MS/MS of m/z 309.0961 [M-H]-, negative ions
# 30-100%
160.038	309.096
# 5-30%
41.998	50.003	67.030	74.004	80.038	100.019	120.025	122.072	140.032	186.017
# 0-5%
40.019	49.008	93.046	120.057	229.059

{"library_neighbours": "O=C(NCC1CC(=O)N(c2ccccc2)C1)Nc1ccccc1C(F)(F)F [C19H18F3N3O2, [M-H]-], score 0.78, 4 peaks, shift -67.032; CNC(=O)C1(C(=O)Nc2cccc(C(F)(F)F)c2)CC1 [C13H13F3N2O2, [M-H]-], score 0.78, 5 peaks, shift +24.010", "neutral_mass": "310.1041", "formula": "C14H13F3N4O", "fragments": "160.038 C7H5F3N-; 122.072 C6H8N3-; 100.019 C7H2N-", "smiles": "O=C(Nc1ccccc1C(F)(F)F)N1CCn2cncc2C1", "instrument": "Orbitrap ID-X, MSn scans merged into one pseudo-MS2", "collision_energy": "stepped or merged NCE 20/30/40/60"}
